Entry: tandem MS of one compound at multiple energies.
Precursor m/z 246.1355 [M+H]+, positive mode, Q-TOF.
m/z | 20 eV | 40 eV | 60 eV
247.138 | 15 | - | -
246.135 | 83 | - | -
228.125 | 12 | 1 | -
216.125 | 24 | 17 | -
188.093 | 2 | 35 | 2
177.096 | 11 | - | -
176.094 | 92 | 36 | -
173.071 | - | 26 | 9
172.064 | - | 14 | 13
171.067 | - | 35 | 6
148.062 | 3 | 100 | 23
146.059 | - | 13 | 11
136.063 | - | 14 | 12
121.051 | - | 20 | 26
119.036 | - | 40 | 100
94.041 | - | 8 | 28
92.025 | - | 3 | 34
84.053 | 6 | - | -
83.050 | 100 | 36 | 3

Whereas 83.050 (C5H7O+) is the most intense fragment under gentle conditions, 119.036 (C5H3N4+) prevails under harsh ones.
Assigned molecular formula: C12H15N5O. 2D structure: CCn1cnc2c(NC3C4COCC43)ncnc21.
